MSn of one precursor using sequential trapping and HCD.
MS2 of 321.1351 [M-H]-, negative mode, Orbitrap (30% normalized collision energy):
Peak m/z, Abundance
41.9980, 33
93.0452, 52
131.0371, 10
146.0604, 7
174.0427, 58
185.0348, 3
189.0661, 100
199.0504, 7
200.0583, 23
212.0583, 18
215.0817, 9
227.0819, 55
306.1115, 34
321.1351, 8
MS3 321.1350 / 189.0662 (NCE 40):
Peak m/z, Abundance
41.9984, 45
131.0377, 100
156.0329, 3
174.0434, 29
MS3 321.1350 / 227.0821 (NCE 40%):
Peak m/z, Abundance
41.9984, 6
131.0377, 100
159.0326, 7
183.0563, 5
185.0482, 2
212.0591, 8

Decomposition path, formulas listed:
C18H17N4O2-, minus C8H8N2 gives C10H9N2O2-
C18H17N4O2-, minus C5H6N2 gives C13H11N2O2-
{"formula": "C18H18N4O2", "smiles": "COc1ccc2cc(C(=O)NC3CN(c4ccccn4)C3)[nH]c2c1"}
